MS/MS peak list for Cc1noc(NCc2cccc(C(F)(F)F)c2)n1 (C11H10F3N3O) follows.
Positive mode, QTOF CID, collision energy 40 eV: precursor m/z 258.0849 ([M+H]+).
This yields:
large: 159.0422
medium: 109.0452, 139.0360
small: 119.0295
Collision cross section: 151.1
